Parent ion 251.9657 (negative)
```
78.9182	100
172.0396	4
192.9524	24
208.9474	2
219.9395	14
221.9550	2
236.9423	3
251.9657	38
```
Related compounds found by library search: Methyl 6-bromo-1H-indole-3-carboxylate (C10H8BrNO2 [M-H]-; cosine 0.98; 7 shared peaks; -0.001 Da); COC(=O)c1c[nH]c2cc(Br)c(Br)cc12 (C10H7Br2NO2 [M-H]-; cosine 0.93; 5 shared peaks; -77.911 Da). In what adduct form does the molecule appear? [M-H]-. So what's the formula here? C10H8BrNO2. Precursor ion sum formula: C10H7BrNO2-. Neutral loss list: CH4O (methanol) to 219.9395. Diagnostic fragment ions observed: 78.9182 = bromide. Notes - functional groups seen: ester, methoxy, benzene ring, indole, aryl bromide. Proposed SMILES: COC(=O)c1c[nH]c2ccc(Br)cc12. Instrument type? Orbitrap ID-X. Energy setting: 45% (normalized).
